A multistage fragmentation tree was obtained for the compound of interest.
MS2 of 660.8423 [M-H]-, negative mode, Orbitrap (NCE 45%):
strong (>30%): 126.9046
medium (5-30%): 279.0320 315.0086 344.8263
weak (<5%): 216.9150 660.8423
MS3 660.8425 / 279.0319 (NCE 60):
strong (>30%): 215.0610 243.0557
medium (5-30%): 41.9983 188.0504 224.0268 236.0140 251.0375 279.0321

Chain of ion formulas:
C22H13Cl2I2N2O2-, minus C6H5ClI2O gives C16H8ClN2O-
Q: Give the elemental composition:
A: C22H14Cl2I2N2O2
Q: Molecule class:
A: Benzene and substituted derivatives / Diphenylacetonitriles
Q: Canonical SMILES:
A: Cc1cc(C(C#N)c2ccc(Cl)cc2)c(Cl)cc1NC(=O)c1cc(I)cc(I)c1O
Q: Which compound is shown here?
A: Closantel
